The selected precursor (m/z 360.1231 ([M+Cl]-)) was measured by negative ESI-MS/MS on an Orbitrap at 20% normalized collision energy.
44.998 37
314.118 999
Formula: C17H19N5O2
